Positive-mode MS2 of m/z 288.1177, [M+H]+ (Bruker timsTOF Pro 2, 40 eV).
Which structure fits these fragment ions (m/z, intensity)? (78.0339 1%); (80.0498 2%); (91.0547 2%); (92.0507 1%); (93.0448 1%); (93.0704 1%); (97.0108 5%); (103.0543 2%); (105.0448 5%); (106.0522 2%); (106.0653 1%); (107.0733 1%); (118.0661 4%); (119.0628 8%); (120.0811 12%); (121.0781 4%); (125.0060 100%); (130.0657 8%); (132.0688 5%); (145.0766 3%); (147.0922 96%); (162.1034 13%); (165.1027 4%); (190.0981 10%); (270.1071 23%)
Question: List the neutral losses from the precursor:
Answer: H2O (water) to 270.1071
Question: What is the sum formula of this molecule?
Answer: C15H17N3OS
Question: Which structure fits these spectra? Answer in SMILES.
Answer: Cc1ccsc1C(=O)Nc1ccc(N2CCCC2)cn1
Question: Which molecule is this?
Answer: 3-methyl-N-[5-(pyrrolidin-1-yl)pyridin-2-yl]thiophene-2-carboxamide
